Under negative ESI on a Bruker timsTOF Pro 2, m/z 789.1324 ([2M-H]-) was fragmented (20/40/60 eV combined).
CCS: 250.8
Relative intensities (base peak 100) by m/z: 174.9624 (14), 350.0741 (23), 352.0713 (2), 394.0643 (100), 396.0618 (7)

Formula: C17H18ClN3O4S
Smiles: O=C(O)c1cccnc1CN1CCN(S(=O)(=O)c2cccc(Cl)c2)CC1
Name: 2-{[4-(3-chlorobenzenesulfonyl)piperazin-1-yl]methyl}pyridine-3-carboxylic acid
